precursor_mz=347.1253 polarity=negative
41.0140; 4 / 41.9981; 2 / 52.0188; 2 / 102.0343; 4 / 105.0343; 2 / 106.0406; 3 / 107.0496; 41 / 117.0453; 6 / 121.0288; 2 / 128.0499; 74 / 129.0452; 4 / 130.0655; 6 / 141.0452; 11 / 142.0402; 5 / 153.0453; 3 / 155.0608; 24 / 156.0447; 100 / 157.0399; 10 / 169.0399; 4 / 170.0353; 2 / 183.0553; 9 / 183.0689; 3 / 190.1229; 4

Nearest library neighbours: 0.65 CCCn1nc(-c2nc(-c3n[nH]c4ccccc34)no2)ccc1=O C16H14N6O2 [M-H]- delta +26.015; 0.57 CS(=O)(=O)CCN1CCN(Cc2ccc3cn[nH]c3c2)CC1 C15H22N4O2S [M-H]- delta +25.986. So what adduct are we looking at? [M-H]-. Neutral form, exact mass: 348.1335. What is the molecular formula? C18H16N6O2. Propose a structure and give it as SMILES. CC1=C(C(=O)OCc2ccccc2)C(c2ccccn2)n2nnnc2N1. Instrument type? Orbitrap ID-X. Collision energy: NCE 60%.
